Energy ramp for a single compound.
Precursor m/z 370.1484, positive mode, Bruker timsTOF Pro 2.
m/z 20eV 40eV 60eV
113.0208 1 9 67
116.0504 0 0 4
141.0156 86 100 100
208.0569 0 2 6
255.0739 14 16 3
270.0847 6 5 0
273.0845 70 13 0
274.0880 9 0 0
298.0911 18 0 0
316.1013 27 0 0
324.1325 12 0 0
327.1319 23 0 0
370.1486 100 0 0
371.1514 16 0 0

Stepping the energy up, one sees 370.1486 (C19H18F2N5O+) lose its lead to 141.0156 (C7H3F2O+).
ADDUCT: [M+H]+
FRAGMENTS: 316.1013 C15H12F2N5O+, 298.0911 C15H10F2N5+, 141.0156 C7H3F2O+, 113.0208 C6H3F2+
FORMULA: C19H17F2N5O
SMILES: Cc1cccc(-c2nnnn2C2CC2C)c1NC(=O)c1cc(F)ccc1F
